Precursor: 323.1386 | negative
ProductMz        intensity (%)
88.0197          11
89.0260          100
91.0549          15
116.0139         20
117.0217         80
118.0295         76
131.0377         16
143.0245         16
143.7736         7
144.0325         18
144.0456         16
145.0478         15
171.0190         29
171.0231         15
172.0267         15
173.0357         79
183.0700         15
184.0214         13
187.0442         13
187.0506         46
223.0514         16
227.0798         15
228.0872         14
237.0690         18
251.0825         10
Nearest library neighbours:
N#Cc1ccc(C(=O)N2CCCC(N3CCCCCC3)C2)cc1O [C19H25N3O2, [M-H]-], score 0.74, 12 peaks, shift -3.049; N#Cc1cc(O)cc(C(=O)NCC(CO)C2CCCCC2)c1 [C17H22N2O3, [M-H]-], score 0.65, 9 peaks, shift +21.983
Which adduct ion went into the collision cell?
[M-H]-
Chemical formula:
C19H20N2O3
Loss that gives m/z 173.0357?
C10H14O
Q: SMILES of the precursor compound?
CCc1ccc(C2CCCCN2C(=O)c2ccc(C#N)c(O)c2)o1
State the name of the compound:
4-[2-(5-ethylfuran-2-yl)piperidine-1-carbonyl]-2-hydroxybenzonitrile
Which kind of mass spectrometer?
Bruker timsTOF Pro 2
Energy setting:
60 eV
